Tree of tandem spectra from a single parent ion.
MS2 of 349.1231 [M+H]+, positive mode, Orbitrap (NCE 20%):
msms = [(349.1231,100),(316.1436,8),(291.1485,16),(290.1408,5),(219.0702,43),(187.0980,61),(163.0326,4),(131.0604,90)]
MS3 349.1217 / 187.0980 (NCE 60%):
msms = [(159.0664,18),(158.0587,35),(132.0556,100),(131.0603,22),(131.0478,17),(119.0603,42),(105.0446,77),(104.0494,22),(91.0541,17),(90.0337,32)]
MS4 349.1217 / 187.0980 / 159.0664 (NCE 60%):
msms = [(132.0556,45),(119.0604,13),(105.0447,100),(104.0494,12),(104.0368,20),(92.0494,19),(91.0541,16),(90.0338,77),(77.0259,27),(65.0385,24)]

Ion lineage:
C18H17N6S+, minus C8H6N2S gives C10H11N4+, minus C2H4 gives C8H7N4+
Determine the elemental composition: C18H16N6S
Canonical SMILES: CCn1c2ccccc2n2c(SCc3nc4ccccc4[nH]3)nnc12
